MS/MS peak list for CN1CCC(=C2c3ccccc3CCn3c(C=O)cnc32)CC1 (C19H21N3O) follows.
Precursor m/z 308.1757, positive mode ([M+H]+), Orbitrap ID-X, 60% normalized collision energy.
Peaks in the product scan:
mz 44.049 abund 100 / mz 141.070 abund 17 / mz 154.078 abund 20 / mz 221.071 abund 14 / mz 221.108 abund 19 / mz 233.071 abund 17 / mz 233.107 abund 14 / mz 234.079 abund 28 / mz 235.087 abund 44 / mz 236.094 abund 17 / mz 247.087 abund 14 / mz 249.102 abund 79 / mz 250.110 abund 76 / mz 260.094 abund 25 / mz 261.102 abund 97 / mz 262.110 abund 29 / mz 263.118 abund 21 / mz 265.133 abund 37 / mz 275.118 abund 34 / mz 277.134 abund 17
